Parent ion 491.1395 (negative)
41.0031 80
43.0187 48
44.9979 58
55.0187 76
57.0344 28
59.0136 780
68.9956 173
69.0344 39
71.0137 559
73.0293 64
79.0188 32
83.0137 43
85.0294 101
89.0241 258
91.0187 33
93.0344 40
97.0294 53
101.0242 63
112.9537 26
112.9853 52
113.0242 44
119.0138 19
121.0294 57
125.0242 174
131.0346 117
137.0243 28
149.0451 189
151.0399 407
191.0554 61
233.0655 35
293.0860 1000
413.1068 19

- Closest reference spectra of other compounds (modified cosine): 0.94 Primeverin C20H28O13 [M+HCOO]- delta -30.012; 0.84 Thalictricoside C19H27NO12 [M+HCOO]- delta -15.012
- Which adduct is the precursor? [M+HCOO]-
- Give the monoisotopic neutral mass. 446.1424
- Candidate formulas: C24H19F5N2O (-1.0 ppm), C19H26O12 (-2.5 ppm), C15H22F4N4O7 (-2.6 ppm), C23H26O7S (+3.1 ppm), C11H26F4N6O4S2 (+4.5 ppm); 129 CHNOPSFCl formulas within 5 ppm
- Formula: C19H26O12
- Substructure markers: 59.0136 = acetate or sugar cross-ring ion
- Classification: Organooxygen compounds / Carbohydrates and carbohydrate conjugates
- Canonical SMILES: COC(=O)c1ccccc1OC1OC(COC2OCC(O)C(O)C2O)C(O)C(O)C1O
- Name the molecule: Gaultherin
- Producer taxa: Paeonia tenuifolia, Paeonia anomala, Gaultheria pyroloides, among others
- MS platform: Orbitrap ID-X, MSn scans merged into one pseudo-MS2
- Energy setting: stepped or merged NCE 15/20/40/60
